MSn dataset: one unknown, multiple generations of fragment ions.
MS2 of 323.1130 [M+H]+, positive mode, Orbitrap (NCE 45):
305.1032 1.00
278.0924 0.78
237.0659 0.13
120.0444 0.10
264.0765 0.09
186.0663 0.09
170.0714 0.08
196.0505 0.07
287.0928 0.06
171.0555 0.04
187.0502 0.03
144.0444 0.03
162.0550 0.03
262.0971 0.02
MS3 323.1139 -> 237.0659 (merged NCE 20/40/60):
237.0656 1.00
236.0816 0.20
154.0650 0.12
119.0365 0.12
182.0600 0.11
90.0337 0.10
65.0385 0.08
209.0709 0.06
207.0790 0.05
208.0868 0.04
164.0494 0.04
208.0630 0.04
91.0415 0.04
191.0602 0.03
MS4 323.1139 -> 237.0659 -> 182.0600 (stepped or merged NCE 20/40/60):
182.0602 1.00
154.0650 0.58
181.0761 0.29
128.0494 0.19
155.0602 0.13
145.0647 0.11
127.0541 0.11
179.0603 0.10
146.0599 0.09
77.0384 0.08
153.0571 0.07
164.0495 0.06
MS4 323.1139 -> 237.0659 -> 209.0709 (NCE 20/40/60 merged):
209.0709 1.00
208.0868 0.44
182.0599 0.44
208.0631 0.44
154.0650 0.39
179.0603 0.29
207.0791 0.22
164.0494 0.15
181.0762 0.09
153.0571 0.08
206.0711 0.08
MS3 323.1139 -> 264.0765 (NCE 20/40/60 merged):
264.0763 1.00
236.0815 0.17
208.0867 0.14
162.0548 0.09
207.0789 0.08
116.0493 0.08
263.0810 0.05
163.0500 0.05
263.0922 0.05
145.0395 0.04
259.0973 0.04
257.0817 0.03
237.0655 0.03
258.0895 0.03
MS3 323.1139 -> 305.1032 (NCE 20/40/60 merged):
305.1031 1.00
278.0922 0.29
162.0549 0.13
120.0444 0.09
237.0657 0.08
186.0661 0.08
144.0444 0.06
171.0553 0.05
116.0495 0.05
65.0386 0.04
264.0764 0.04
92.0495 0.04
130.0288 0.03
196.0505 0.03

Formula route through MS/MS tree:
C17H15N4O3+ -(H2O)-> C17H13N4O2+
Question: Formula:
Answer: C17H14N4O3
Question: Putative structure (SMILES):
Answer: n1ccc(Nc2ccccc2C(=O)O)nc1Nc1cccc(O)c1
Question: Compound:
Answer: 4-anilinopyrimidine 8c
